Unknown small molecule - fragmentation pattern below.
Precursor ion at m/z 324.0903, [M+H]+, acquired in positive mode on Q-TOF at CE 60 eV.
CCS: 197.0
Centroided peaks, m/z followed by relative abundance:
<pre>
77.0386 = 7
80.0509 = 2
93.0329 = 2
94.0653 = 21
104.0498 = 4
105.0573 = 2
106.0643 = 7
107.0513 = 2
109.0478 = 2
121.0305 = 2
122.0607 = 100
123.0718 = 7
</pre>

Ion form [M+H]+; neutral M computed as 324.0903 - 1.0073 = 323.0830.
Tolerance 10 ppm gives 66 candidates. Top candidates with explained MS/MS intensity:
C13H11F2N5O3 +0.1 ppm, 100%
C11H13F4N5S +0.8 ppm, 100%
C15H17NO5S +0.9 ppm, 100%
C10H12F3N5O4 -3.5 ppm, 100%
No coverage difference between C15H17NO5S and C13H11F2N5O3 was observed; formula = C15H17NO5S (+0.9 ppm, RDBE 8).
Explaining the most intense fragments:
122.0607 C7H8NO+, loss of C8H10O4S
106.0643 C7H8N+, loss of C8H10O5S
104.0498 C7H6N+, loss of C8H12O5S
94.0653 C6H8N+, loss of C9H10O5S
77.0386 C6H5+, loss of C9H13NO5S; phenyl
Hit: N-(3-hydroxy-4-methylphenyl)-3,4-dimethoxybenzene-1-sulfonamide, C15H17NO5S, COc1ccc(S(=O)(=O)Nc2ccc(C)c(O)c2)cc1OC
Heads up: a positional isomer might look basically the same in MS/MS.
